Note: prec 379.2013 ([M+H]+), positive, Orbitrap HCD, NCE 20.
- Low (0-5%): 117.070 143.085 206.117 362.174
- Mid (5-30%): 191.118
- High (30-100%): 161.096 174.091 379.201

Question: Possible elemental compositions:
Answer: C21H28F2N2S (-0.3 ppm), C11H26F4N8S (+0.8 ppm), C23H26N2O3 (-0.8 ppm), C18H29F3N2OS (-3.3 ppm); 31 CHNOPSFCl formulas within 5 ppm
Question: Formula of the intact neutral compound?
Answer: C23H26N2O3
Question: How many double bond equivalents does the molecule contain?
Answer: 12
Question: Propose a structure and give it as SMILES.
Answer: COc1ccc2[nH]cc(CCNC(=O)C3(c4ccccc4)CCOCC3)c2c1
Question: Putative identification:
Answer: N-[2-(5-methoxy-1H-indol-3-yl)ethyl]-4-phenyltetrahydro-2H-pyran-4-carboxamide
